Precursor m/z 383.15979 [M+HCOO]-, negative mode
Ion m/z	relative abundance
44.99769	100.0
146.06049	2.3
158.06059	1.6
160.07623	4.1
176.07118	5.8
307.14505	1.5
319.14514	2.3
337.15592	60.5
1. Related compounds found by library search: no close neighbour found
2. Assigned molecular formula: C20H22N2O3
3. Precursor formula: C21H23N2O5-
4. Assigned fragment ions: 337.15592 C20H21N2O3-; 176.07118 C10H10NO2-; 160.07623 C10H10NO-
5. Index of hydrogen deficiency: 11
6. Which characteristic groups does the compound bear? amide; benzene ring
7. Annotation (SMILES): CNC(=O)c1cccc(CCNC(=O)c2cccc3c2CCOC3)c1
8. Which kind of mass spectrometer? Orbitrap ID-X
9. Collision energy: NCE 20%
